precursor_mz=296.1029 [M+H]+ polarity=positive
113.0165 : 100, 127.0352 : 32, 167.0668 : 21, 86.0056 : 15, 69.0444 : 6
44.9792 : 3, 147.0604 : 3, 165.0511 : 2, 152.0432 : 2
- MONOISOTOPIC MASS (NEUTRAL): 295.0955
- Candidate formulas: C14H15F2N3S (+0.5 ppm), C13H17ClF3NO (+1.9 ppm), C10H18ClF4NO2 (-2.0 ppm), C11H14ClN7O (+2.7 ppm), C10H14N7O2P (+3.3 ppm); 19 CHNOPSFCl formulas within 5 ppm
- Composition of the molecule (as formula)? C14H15F2N3S
- Which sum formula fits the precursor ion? C14H16F2N3S+
- Major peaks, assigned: 167.0668 C10H9F2+, 127.0352 C7H5F2+, 113.0165 C4H5N2S+
- Name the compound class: Benzenoids > Tetralins
- Can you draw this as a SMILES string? Fc1cc(F)c2c(c1)CC(n1c(CN)c[nH]c1=S)CC2
- Identify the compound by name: Nepicastat
- Instrument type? Orbitrap ID-X
- Collision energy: NCE 60
